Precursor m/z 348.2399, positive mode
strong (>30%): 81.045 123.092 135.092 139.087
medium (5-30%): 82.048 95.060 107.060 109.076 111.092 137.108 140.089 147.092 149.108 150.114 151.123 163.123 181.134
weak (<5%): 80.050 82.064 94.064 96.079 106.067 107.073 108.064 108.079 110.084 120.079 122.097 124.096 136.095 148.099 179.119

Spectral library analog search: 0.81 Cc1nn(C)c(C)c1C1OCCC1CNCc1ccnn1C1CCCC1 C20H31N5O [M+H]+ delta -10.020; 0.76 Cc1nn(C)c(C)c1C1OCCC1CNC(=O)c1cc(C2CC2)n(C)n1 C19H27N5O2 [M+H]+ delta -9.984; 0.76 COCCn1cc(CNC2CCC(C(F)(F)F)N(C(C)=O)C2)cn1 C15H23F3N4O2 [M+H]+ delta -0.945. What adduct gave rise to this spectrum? [M+H]+. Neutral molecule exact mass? 347.2321. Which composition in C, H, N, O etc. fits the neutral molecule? C18H29N5O2. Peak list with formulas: 139.087 C7H11N2O+; 123.092 C7H11N2+; 81.045 C4H5N2+. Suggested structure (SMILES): COCCn1cc(CNCC2CCOC2c2c(C)nn(C)c2C)cn1. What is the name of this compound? {[1-(2-methoxyethyl)-1H-pyrazol-4-yl]methyl}({[2-(1,3,5-trimethyl-1H-pyrazol-4-yl)oxolan-3-yl]methyl})amine. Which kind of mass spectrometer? Bruker timsTOF Pro 2. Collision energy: 60 eV. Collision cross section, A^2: 172.8.
